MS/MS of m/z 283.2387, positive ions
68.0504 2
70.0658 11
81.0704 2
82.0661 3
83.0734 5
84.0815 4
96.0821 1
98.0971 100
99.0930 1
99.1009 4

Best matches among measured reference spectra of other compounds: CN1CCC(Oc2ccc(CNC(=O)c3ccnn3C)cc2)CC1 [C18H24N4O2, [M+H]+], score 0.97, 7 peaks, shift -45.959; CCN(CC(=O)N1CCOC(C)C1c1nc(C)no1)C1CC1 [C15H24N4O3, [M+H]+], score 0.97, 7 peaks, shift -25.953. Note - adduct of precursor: [M+H]+. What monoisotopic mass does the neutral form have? 282.2307. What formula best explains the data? C16H30N2O2. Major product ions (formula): 98.0971 C6H12N+; 84.0815 C5H10N+; 83.0734 C5H9N+; 82.0661 C5H8N+; 70.0658 C4H8N+. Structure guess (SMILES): CCN(CC(=O)NCC1CCOC1C(C)(C)C)C1CC1. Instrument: Bruker timsTOF Pro 2. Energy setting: 60 eV. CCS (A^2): 173.4.
